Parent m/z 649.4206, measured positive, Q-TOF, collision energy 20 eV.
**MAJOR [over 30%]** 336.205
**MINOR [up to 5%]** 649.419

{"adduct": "[2M+Na]+", "neutral_mass": "313.2154", "formula": "C19H27N3O", "precursor_ion": "C38H54N6NaO2+", "fragments": "336.205 C19H27N3NaO+"}
